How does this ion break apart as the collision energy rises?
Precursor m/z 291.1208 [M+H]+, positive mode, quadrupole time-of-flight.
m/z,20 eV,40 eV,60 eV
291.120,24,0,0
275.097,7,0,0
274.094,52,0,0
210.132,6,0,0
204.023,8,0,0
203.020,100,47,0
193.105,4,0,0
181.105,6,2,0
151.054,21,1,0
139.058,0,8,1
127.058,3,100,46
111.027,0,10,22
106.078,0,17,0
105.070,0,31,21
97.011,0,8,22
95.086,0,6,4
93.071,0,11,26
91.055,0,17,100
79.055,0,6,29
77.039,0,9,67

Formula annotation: C12H22N2O2S2. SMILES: S(=O)(=O)(NCC(C)(C)N)c1ccc(C(C)(C)C)s1.
